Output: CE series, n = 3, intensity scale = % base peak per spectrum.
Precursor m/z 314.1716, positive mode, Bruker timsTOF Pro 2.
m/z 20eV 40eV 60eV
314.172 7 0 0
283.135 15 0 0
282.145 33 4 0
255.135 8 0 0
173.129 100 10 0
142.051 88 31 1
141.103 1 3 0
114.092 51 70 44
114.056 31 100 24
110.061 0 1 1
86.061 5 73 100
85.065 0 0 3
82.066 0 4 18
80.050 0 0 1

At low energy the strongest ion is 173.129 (C8H17N2O2+), but at high energy 86.061 (C4H8NO+) outgrows it.
Precursor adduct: [M+H]+
Product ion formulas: 282.145 C13H20N3O4+; 173.129 C8H17N2O2+; 142.051 C6H8NO3+; 114.092 C6H12NO+; 114.056 C5H8NO2+; 86.061 C4H8NO+; 82.066 C5H8N+
MolecularFormula: C14H23N3O5
SMILES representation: CNC(=O)C1(COC)CCCN1C(=O)CN1CCOCC1=O
